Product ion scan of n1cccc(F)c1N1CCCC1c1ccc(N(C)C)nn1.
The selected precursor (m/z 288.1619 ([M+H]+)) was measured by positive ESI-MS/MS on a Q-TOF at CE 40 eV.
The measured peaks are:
{"peak_list": [[106.066, 8], [133.078, 30, "C8H9N2+"], [160.088, 8, "C9H10N3+"], [161.095, 41, "C9H11N3+"], [174.103, 10, "C10H12N3+"], [176.119, 100, "C10H14N3+"]]}
